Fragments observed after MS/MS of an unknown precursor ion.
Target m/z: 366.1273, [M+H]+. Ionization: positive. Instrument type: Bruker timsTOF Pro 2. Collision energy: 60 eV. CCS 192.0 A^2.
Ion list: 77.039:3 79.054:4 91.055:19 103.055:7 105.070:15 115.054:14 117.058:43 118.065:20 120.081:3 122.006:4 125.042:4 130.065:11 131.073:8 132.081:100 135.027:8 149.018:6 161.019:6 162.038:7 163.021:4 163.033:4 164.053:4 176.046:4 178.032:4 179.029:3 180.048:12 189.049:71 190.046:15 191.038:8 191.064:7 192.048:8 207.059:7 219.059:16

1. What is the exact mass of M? 365.1198
2. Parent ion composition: C20H20N3O2S+
3. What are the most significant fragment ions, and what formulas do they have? 189.049 C10H9N2S+, 132.081 C9H10N+, 118.065 C8H8N+, 117.058 C8H7N+, 91.055 C7H7+
4. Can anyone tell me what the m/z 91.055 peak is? C7H7+
5. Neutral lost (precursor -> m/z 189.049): C10H11NO2
6. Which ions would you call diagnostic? 91.055 = benzyl/tropylium
7. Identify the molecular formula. C20H19N3O2S
8. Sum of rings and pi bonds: 13
9. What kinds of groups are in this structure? amide, benzene ring, thiophene, pyrimidine
10. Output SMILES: O=C(COc1ncnc2sc3c(c12)CCCC3)N1CCc2ccccc21
